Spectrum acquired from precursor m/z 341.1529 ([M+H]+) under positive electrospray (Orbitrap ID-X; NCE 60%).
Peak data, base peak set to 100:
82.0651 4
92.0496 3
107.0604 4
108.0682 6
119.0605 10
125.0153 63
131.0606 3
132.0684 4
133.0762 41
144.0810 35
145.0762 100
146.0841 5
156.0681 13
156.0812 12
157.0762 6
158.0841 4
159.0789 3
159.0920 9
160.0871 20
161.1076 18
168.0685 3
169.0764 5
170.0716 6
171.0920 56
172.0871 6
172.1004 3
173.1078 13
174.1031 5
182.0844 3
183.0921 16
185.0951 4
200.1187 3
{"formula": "C19H21ClN4", "groups": "secondary amine, aniline nitrogen, benzene ring, piperidine, aryl chloride", "name": "Liproxstatin-1", "smiles": "Clc1cccc(CN=C2Nc3ccccc3NC23CCNCC3)c1"}
